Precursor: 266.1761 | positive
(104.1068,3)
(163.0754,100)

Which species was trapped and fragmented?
[M+H]+
Write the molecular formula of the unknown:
C15H23NO3
Which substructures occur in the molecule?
alcohol; secondary amine; benzene ring
Deduced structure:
CC(NCC(O)C(C)C)c1ccc2c(c1)OCCO2
Which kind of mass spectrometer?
Orbitrap ID-X
Collision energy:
15% (normalized)
